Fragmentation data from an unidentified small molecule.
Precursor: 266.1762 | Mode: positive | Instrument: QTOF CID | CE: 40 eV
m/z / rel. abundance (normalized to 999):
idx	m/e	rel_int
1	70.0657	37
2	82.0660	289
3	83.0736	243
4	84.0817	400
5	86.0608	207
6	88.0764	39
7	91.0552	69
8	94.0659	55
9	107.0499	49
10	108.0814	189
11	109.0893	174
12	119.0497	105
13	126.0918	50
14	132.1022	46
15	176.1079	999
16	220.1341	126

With [M+H]+ as the ion type, we get M = 266.1762 - 1.0073 = 265.1689.
Only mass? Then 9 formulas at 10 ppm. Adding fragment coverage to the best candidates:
C15H23NO3 +4.3 ppm, 100%
C9H24N5O2P +8.2 ppm, 85%
C10H21F2N5O -9.4 ppm, 79%
We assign C15H23NO3, which fits the MS/MS peaks best (+4.3 ppm; RDBE = 5).
Peak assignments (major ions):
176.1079 C11H14NO+, loss of C4H10O2
86.0608 C4H8NO+, loss of C11H16O2
84.0817 C5H10N+, loss of C10H14O3
83.0736 C5H9N+, loss of C10H15O3
82.0660 C5H8N+, loss of C10H16O3
Match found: C15H23NO3 / C(C(O)COCC)N1CCC(Oc2ccccc2)C1
